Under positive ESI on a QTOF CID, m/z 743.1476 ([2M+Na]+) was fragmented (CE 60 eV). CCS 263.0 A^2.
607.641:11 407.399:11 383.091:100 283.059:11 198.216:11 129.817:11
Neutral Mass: 360.0789
Formula: C17H14ClFN4O2
